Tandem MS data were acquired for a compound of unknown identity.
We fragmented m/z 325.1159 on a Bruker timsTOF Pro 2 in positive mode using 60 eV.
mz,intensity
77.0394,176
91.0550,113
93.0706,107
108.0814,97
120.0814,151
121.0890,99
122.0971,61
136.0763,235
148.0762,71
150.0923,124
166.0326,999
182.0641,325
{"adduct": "[M+H]+", "neutral_mass": "324.1079", "fragments": "182.0641 C9H12NOS+; 166.0326 C8H8NOS+; 150.0923 C9H12NO+; 136.0763 C8H10NO+; 121.0890 C8H11N+; 120.0814 C8H10N+; 108.0814 C7H10N+; 91.0550 C7H7+", "formula": "C14H20N4OS2", "groups": "methoxy; aniline nitrogen; thioether; pyridine", "smiles": "CCCNc1nnc(SCc2ncc(C)c(OC)c2C)s1", "name": "5-{[(4-methoxy-3,5-dimethylpyridin-2-yl)methyl]sulfanyl}-N-propyl-1,3,4-thiadiazol-2-amine"}
